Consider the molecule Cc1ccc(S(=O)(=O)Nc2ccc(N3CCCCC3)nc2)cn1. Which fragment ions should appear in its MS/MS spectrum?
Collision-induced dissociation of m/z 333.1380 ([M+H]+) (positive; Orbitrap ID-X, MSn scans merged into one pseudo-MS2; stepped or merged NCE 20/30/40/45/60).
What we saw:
177.126 100
150.115 58 C9H14N2+
176.118 51 C10H14N3+
134.071 51 C7H8N3+
333.138 36 C16H21N4O2S+
107.060 24 C6H7N2+
80.049 18 C5H6N+
93.045 12 C5H5N2+
149.107 11 C9H13N2+
81.045 10
94.053 9 C5H6N2+
135.092 8 C8H11N2+
